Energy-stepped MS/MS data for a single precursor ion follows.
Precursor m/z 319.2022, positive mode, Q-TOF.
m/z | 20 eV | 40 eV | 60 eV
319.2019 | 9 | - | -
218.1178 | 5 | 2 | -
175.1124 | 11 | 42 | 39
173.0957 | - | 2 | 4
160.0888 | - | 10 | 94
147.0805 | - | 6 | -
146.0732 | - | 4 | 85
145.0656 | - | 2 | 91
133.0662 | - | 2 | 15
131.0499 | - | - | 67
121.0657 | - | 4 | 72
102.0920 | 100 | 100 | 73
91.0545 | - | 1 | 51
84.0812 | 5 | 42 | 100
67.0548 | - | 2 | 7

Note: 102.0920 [C5H12NO+] is the top peak at low CE, replaced by 84.0812 [C5H10N+] once the energy is high.
{"adduct": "[M+H]+", "fragments": "175.1124 C12H15O+, 160.0888 C11H12O+, 146.0732 C10H10O+, 145.0656 C10H9O+, 133.0662 C9H9O+, 131.0499 C9H7O+, 121.0657 C8H9O+, 102.0920 C5H12NO+", "formula": "C18H26N2O3", "smiles": "COc1ccc2c(c1)CCCC2CNC(=O)N(CCO)C1CC1"}
